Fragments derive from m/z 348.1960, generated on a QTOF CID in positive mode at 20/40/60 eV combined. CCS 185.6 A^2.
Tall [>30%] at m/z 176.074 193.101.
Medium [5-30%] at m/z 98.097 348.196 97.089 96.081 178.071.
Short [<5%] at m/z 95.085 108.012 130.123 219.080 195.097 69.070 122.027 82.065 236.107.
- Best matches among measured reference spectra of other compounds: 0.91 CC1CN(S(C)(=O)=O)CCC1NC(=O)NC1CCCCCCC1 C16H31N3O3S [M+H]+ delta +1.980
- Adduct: [M+H]+
- Which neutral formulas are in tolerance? C13H23F2N7O2 (+1.7 ppm), C15H29N3O4S (+2.4 ppm), C17H30ClNO4 (+6.9 ppm); 34 CHNOPSFCl formulas within 10 ppm
- Formula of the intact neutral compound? C15H29N3O4S
- Write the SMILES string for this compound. CS(=O)(=O)N1CCC(CNC(=O)NC2CCC(CO)CC2)CC1
- Identify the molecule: 3-[(1-methanesulfonylpiperidin-4-yl)methyl]-1-[(1r,4r)-4-(hydroxymethyl)cyclohexyl]urea
